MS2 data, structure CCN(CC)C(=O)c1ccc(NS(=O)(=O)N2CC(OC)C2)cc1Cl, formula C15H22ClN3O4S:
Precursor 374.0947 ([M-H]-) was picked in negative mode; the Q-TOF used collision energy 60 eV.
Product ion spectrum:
# >30%
77.9657 [NO2S-],225.0792 [C11H14ClN2O-]
# 5-30%
89.0257,90.0334 [C6H4N-],92.0521 [C6H6N-],120.0423,189.1029 [C11H13N2O-]
# <5%
143.0254,159.0583,224.0698,224.0756
CCS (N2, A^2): 190.0
